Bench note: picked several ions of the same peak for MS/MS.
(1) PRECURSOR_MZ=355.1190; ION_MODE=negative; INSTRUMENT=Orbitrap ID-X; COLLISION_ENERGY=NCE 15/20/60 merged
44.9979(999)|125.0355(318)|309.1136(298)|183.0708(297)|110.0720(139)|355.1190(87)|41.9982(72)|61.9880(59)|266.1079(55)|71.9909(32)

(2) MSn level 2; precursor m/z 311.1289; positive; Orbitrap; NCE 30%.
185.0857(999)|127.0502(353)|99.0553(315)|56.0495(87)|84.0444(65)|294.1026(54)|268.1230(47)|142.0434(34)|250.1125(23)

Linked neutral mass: 310.1208 from 355.1190 as [M+HCOO]-; 310.1216 from 311.1289 as [M+H]+
Q: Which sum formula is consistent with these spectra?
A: C12H18N6O2S
Q: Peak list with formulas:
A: from the [M+HCOO]- precursor, 309.1136 C12H17N6O2S-; 183.0708 C7H11N4S-; 125.0355 C5H5N2O2-; 110.0720 C5H8N3-; 41.9982 CNO-
Q: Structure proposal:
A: Cc1nsc(N2CCN(C(=O)C3(NC(N)=O)CC3)CC2)n1
